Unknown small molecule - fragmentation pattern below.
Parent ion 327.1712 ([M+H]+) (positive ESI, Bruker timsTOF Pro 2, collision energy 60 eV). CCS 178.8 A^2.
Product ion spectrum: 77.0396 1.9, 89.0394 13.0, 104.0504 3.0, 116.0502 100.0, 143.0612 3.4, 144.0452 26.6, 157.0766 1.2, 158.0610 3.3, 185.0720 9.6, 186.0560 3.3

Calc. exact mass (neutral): 326.1630
Molecular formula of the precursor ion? C19H23N2O3+
Peak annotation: 185.0720 C11H9N2O+, 144.0452 C9H6NO+, 116.0502 C8H6N+
Interpret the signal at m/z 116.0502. C8H6N+
What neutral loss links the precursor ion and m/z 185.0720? C8H14O2
Which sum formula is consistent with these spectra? C19H22N2O3
What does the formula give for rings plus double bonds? 10
What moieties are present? amide; benzene ring; morpholine
Which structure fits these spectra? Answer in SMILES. Cc1oc(-c2ccccc2)nc1C(=O)N1CCOC2CCCCC21
